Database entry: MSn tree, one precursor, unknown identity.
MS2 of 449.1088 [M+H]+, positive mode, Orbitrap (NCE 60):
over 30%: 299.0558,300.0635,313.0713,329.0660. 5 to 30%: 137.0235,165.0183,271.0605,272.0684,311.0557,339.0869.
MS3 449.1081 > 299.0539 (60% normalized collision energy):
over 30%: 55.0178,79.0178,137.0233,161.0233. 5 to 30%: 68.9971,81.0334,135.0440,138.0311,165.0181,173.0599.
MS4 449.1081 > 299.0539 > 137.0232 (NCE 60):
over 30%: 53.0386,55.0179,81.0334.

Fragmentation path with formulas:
C21H21O11+ -(C5H10O5)-> C16H11O6+
FORMULA	C21H20O11
CLASS	Phenylpropanoids and polyketides > Flavonoids > Flavonoid glycosides
NP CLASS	Shikimates and Phenylpropanoids; Flavonoids
SMILES	O=c1cc(-c2ccc(O)c(O)c2)oc2c(C3OC(CO)C(O)C(O)C3O)c(O)cc(O)c12
NAME	Orientin
